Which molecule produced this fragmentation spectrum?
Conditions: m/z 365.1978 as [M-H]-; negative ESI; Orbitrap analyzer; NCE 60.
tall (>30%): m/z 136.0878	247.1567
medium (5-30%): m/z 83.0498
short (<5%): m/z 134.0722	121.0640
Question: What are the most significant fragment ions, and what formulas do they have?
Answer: 247.1567 C13H19N4O-; 136.0878 C7H10N3-; 83.0498 C5H7O-
Question: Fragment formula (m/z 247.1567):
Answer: C13H19N4O-
Question: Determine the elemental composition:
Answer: C21H26N4O2
Question: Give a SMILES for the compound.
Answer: Cn1nc2c(c1NC(=O)C1CCCN(C(=O)Cc3ccccc3)C1)CCC2
